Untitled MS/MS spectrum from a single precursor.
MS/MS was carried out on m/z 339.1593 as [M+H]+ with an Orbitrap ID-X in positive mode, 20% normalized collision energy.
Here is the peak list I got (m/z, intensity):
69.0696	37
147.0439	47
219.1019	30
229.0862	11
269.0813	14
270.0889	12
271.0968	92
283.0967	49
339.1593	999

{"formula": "C21H22O4", "name": "Bavachinin", "smiles": "COc1cc2c(cc1CC=C(C)C)C(=O)CC(c1ccc(O)cc1)O2", "main_family": "Fabaceae"}
